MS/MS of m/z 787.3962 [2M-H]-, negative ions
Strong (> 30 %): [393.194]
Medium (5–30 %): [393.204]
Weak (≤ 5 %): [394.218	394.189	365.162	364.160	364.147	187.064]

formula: C22H26N4O3
fragments: 393.194 C22H25N4O3-
smiles: CCOc1cc2c(c3[nH]c(C(=O)NCc4ccc(N(C)C)nc4)cc13)OC(C)C2
instrument: Bruker timsTOF Pro 2
collision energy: 40 eV
ccs: 276.2
